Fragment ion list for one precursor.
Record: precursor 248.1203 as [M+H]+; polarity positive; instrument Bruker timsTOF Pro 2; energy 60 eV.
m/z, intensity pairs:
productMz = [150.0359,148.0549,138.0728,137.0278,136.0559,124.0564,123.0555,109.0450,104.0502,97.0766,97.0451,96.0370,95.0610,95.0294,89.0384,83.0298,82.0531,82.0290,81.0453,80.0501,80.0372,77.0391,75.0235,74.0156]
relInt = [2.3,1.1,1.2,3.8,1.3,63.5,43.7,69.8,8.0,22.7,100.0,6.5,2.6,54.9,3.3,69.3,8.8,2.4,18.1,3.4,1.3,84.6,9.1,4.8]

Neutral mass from [M+H]+: 248.1203 - 1.0073 = 247.1130 Da.
11 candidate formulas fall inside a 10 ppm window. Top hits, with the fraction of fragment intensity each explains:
C10H15F2N3O2 -0.8 ppm, 95%
C11H19FNO2P -2.9 ppm, 90%
C13H14FN3O +3.8 ppm, 100%
C10H18FN3OS -9.9 ppm, 95%
With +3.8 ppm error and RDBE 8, C13H14FN3O fits the fragments better than the alternatives.
Fragment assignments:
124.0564 C7H7FN+, loss of C6H8N2O
123.0555 C6H7N2O+, loss of C7H8FN
109.0450 C7H6F+, loss of C6H9N3O; fluorobenzyl
97.0766 C5H9N2+, loss of C8H6FNO
97.0451 C6H6F+, loss of C7H9N3O
95.0294 C6H4F+, loss of C7H11N3O
81.0453 C4H5N2+, loss of C9H10FNO
77.0391 C6H5+, loss of C7H10FN3O; phenyl
75.0235 C6H3+, loss of C7H12FN3O
Cleaved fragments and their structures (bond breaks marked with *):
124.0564 *Nc1ccc(C)c(F)c1
123.0555 *C(=O)c1cc(C)nn1C
109.0450 *c1ccc(C)c(F)c1
97.0766 *c1cc(C)nn1C
Answer: C13H14FN3O, Cc1cc(C(=O)Nc2ccc(C)c(F)c2)n(C)n1
